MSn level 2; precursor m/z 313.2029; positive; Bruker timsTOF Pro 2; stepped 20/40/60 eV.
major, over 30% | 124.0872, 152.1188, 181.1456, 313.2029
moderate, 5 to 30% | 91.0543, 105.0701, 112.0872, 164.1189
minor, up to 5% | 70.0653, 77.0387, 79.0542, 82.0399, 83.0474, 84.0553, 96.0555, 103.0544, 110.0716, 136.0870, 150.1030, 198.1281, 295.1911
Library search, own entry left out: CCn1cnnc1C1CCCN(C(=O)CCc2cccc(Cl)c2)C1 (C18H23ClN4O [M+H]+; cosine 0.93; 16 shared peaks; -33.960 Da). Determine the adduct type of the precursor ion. [M+H]+. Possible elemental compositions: C18H24N4O (+2.0 ppm), C17H29ClN2O (-3.9 ppm), C10H28N6O3S (+4.0 ppm), C13H24F4N4 (+6.1 ppm); 20 CHNOPSFCl formulas within 10 ppm. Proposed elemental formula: C18H24N4O. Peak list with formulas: 181.1456 C9H17N4+, 152.1188 C8H14N3+, 124.0872 C6H10N3+. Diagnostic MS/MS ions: 91.0543 = benzyl/tropylium. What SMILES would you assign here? CCn1cnnc1C1CCCN(C(=O)CCc2ccccc2)C1.
